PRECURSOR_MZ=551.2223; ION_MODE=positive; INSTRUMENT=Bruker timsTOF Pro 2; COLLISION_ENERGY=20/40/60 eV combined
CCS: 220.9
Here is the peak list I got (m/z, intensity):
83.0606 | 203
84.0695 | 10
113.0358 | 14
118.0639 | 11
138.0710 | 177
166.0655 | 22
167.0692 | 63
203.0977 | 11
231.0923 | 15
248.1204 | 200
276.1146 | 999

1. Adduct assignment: [2M+H]+
2. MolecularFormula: C14H14FN3O2
3. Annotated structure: N#CCCC1NC(=O)C(Cc2cccc(F)c2)NC1=O
